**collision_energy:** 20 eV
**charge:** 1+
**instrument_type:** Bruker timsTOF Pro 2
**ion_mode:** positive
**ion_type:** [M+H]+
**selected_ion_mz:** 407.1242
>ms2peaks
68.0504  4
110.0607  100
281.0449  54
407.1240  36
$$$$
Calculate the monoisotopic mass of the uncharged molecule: 406.1163. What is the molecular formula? C20H20F2N2O3S. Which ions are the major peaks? 281.0449 C14H11F2O2S+, 68.0504 C4H6N+. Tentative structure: Cc1noc(C)c1CNC(c1cccc(S(C)(=O)=O)c1)c1cc(F)ccc1F.
